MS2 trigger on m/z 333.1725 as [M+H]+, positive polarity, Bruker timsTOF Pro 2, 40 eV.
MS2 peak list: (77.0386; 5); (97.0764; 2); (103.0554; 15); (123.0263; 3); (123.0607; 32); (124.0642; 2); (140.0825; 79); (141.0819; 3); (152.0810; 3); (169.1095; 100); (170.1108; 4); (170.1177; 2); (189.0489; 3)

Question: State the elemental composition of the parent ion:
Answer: C17H22FN4O2+
Question: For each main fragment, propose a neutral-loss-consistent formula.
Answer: 123.0607 C8H8F+, 77.0386 C6H5+
Question: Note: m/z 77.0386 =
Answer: C6H5+
Question: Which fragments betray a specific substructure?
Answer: 77.0386 = phenyl
Question: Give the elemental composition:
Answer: C17H21FN4O2
Question: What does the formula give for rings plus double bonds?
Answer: 9
Question: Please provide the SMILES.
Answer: CC(CC(=O)N1CCCC(c2nc(=O)[nH][nH]2)C1)c1ccc(F)cc1
